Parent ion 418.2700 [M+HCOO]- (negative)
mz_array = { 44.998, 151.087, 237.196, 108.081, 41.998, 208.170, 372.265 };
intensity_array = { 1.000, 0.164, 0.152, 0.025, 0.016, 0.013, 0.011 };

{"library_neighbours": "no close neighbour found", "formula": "C22H35N3O2", "precursor_ion": "C23H36N3O4-", "smiles": "Cc1[nH]c(C(=O)N2CCC(CC(=O)NC3CCCCCC3)CC2)c(C)c1C", "instrument": "Orbitrap ID-X", "collision_energy": "NCE 60"}
